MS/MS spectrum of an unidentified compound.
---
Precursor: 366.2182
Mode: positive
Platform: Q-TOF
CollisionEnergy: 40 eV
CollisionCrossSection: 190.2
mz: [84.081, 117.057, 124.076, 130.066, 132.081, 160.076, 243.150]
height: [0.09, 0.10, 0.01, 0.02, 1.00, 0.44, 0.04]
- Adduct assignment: [M+H]+
- Elemental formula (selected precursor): C22H28N3O2+
- Identify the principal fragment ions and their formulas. 243.150 C15H19N2O+; 160.076 C10H10NO+; 132.081 C9H10N+; 117.057 C8H7N+; 84.081 C5H10N+
- What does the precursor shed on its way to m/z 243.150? C7H9NO
- Formula: C22H27N3O2
- Canonical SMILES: COc1cccc(NC2CCN(C(=O)C3CCCc4cccnc43)CC2)c1
- State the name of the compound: N-(3-methoxyphenyl)-1-(5,6,7,8-tetrahydroquinoline-8-carbonyl)piperidin-4-amine
